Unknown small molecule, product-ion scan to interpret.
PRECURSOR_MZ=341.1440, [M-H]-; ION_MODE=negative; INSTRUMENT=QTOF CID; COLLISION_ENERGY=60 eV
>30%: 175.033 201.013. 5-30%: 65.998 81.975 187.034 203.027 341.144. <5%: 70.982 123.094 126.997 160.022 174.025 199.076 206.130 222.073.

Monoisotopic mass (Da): 342.1514
What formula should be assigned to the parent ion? C18H21N4OS-
Lost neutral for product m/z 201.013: C8H16N2
Which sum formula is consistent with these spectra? C18H22N4OS
Double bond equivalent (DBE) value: 10
Give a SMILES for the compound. CN1C2CCC1CN(C(=O)Nc1cc(-c3ccccc3)ns1)CC2
